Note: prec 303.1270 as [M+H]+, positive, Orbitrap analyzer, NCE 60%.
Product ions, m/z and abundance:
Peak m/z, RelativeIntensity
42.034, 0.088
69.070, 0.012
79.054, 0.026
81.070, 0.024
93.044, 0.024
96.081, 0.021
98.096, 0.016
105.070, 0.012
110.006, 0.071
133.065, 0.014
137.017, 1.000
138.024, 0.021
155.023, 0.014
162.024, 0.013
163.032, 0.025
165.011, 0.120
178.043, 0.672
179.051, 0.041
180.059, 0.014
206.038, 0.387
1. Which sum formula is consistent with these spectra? C15H18N4OS
2. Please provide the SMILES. Cc1nc(N)c2c(C)c(C(=O)N3CCCC4CC43)sc2n1
